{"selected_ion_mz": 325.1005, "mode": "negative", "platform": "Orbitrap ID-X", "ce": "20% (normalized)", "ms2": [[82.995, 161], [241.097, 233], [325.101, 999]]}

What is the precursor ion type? [M-H]-. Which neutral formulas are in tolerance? C10H14N8O5 (-2.9 ppm), C12H23ClN2O4S (+3.3 ppm), C18H18N2O2S (-3.4 ppm), C14H14N8S (+4.8 ppm); 34 CHNOPSFCl formulas within 5 ppm. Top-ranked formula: C18H18N2O2S. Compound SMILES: O=C(Nc1ccc2c(c1)CN(C(=O)C1CC1)CC2)c1cccs1.
